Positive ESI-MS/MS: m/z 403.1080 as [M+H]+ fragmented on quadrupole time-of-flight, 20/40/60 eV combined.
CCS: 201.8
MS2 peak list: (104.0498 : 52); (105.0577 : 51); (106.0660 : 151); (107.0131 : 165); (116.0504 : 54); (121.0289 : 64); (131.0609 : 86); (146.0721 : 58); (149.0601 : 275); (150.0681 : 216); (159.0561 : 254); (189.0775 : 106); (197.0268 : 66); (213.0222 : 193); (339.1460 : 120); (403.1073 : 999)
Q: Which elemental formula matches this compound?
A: C18H18N4O5S
Q: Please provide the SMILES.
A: Cc1c(NS(=O)(=O)c2ccc3c(c2)OCCCO3)cccc1-n1cn[nH]c1=O
